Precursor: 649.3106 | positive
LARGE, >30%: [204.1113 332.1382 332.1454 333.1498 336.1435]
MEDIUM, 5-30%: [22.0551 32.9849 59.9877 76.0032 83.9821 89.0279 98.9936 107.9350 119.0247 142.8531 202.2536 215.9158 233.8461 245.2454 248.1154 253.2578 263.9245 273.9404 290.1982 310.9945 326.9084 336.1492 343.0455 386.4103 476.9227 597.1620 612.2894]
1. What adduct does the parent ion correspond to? [2M+Na]+
2. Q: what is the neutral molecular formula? C15H21F2N3O2
3. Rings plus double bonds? 6
4. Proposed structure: CC(NC(=O)N1CC(O)C(N(C)C)C1)c1ccc(F)cc1F
5. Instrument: Bruker timsTOF Pro 2
6. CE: 60 eV
7. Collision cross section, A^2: 244.4
